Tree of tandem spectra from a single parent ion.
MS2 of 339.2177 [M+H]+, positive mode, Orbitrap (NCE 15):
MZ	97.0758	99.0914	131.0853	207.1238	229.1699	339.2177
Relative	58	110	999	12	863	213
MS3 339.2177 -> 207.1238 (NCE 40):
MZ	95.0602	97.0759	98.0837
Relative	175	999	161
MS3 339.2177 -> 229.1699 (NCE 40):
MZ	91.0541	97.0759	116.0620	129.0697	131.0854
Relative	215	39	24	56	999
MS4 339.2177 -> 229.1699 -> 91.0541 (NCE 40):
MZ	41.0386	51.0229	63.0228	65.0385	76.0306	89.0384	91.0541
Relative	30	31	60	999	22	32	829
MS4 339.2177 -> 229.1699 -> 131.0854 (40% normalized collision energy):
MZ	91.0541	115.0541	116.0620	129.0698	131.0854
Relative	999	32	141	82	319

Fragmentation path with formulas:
C20H27N4O+ -(C10H12)-> C10H15N4O+
C20H27N4O+ -(C5H6N2O)-> C15H21N2+ -(C8H14N2)-> C7H7+
C20H27N4O+ -(C5H6N2O)-> C15H21N2+ -(C5H10N2)-> C10H11+
Question: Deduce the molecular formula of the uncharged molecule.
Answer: C20H26N4O
Question: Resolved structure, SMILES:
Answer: CC(=Cc1ccccc1)CN1CCN(C)C(c2nc(C3CC3)no2)C1
